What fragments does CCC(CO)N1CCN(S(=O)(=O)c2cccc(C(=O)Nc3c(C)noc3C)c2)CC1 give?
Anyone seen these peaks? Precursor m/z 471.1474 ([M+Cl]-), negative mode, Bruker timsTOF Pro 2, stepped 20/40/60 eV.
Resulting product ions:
intense:
435.1701
moderate:
352.1349 / 394.1444
faint:
131.0354 / 147.0347 / 194.9979 / 309.1227 / 339.1372 / 351.1263 / 391.1782 / 393.1609
Collision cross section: 283.5
